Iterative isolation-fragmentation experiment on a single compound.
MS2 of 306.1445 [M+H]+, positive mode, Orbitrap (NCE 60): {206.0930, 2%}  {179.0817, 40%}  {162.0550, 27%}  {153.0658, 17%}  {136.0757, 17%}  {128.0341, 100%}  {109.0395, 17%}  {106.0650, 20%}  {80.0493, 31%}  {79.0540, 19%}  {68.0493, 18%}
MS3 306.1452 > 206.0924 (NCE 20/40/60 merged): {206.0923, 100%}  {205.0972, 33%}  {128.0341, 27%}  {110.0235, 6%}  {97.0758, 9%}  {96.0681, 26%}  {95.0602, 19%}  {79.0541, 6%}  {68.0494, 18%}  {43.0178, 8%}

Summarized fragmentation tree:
C15H20N3O4+ -(C5H8O2)-> C10H12N3O2+
MolecularFormula: C15H19N3O4
SMILES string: Cc1cc(C(=O)N2CCN(CC(O)c3ccco3)CC2)no1
